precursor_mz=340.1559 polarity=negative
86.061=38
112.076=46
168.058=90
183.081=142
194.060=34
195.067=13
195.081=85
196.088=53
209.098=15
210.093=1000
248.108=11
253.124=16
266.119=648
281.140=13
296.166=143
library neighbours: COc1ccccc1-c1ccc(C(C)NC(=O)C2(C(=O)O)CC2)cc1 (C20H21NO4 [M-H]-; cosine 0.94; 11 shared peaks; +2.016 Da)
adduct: [M-H]-
formula: C20H23NO4
fragments: 296.166 C19H22NO2-; 266.119 C17H16NO2-; 210.093 C14H12NO-
smiles: COc1ccccc1-c1ccc(C(C)NC(=O)C(C)(C)C(=O)O)cc1
instrument: Bruker timsTOF Pro 2
collision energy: 40 eV
ccs: 194.4
